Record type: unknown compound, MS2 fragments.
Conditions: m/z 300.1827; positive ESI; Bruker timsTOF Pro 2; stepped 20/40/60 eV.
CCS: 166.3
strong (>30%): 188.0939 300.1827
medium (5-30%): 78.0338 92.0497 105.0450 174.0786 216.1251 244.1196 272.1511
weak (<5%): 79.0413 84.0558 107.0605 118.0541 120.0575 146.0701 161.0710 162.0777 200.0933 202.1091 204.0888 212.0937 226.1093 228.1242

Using [M+H]+, the arithmetic 300.1827 - 1.0073 gives 299.1754 Da for M.
We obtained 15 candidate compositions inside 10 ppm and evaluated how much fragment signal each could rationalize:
C13H22FN5O2 -1.1 ppm, 31%
C16H21N5O +2.7 ppm, 97%
C14H26N3O2P -2.8 ppm, 26%
C8H25N7O3S +4.9 ppm, 25%
C13H25N5OS -8.5 ppm, 24%
The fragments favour C16H21N5O (+2.7 ppm; RDBE 9).
My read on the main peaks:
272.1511 C14H18N5O+, loss of ethylene (C2H4)
244.1196 C12H14N5O+, loss of C4H8
228.1242 C12H14N5+, loss of C4H8O
216.1251 C11H14N5+, loss of C5H8O
188.0939 C9H10N5+, loss of C7H12O
174.0786 C8H8N5+, loss of C8H14O
92.0497 C6H6N+, loss of C10H16N4O
79.0413 C5H5N+, loss of C11H17N4O
78.0338 C5H4N+, loss of C11H18N4O
Bond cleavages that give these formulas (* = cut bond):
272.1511 *n1c(-c2ccccn2)nnc1N1CCOCC2(CC2)C1
228.1242 *CCN(C*)c1nnc(-c2ccccn2)n1CC
188.0939 *N(*)c1nnc(-c2ccccn2)n1CC
79.0413 *c1ccccn1
So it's CCn1c(-c2ccccn2)nnc1N1CCOCC2(CC2)C1, which fits C16H21N5O.
